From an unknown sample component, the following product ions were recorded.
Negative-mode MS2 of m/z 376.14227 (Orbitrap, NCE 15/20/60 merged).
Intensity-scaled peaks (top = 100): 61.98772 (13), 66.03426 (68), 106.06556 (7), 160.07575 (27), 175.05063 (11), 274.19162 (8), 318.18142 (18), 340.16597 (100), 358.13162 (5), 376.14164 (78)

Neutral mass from [M+Cl]-: 376.14227 - 34.9694 = 341.1729 Da.
Got 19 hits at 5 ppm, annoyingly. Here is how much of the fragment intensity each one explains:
C13H24N7O2P -0.1 ppm, 85%
C14H24ClN7O -0.6 ppm, 88%
C9H21F2N9O3 -2.0 ppm, 83%
C19H23N3O3 -3.1 ppm, 90%
C10H25FN7O3P -3.5 ppm, 86%
We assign C19H23N3O3, which fits the MS/MS peaks best (-3.1 ppm; RDBE = 10).
Taking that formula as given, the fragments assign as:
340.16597 C19H22N3O3-, loss of hydrogen chloride (ClH)
175.05063 C9H7N2O2-, loss of C10H16ClNO
160.07575 C10H10NO-, loss of C9H13ClN2O2
106.06556 C7H8N-, loss of C12H15ClN2O3
66.03426 C4H4N-, loss of C15H19ClN2O3
Assign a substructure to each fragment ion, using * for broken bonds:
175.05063 *C(=O)Nc1cccc(C(=O)NC)c1
66.03426 *n1cccc1
Assigned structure CNC(=O)c1cccc(NC(=O)CC2(n3cccc3)CCOCC2)c1; molecular formula C19H23N3O3.
